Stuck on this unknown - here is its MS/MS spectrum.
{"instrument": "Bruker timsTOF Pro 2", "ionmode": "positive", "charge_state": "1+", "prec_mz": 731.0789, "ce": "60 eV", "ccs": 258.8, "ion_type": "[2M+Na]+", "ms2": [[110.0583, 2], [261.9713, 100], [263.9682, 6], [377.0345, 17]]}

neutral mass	354.0441
precursor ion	C30H30Cl2N4NaO8S2+
formula	C15H15ClN2O4S
rdbe	9
groups	carboxylic acid, amide, methoxy, benzene ring, thiazole, aryl chloride
name	2-{[2-(2-chlorophenyl)-1,3-thiazol-4-yl]formamido}-3-methoxy-2-methylpropanoic acid
smiles	COCC(C)(NC(=O)c1csc(-c2ccccc2Cl)n1)C(=O)O
